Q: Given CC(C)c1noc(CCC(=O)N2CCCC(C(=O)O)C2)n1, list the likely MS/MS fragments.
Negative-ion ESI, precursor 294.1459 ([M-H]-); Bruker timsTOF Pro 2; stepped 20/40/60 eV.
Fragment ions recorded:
intense [30-100%]:
294.1449 [C14H20N3O4-] 128.0708 [C6H10NO2-]
moderate [5-30%]:
250.1531 [C13H20N3O2-] 95.0247 [C4H3N2O-]
faint [0-5%]:
250.1482 109.0409 [C5H5N2O-]
